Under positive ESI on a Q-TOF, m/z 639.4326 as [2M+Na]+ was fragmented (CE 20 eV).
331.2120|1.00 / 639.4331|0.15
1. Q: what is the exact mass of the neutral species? 308.2212
2. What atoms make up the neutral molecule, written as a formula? C16H28N4O2
